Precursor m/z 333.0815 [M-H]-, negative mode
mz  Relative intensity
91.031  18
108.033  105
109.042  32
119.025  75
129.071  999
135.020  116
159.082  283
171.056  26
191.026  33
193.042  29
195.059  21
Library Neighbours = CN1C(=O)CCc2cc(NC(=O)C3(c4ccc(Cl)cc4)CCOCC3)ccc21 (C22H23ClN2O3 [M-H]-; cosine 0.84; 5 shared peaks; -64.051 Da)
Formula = C17H16ClFN2O2
Fragments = 159.082 C11H11O-, 129.071 C10H9-, 119.025 C6H3N2O-
Smiles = c1cc(C2(C(=O)Nc3ccncc3F)CCOCC2)ccc1Cl
Instrument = Bruker timsTOF Pro 2
Collision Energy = 60 eV
Ccs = 176.1
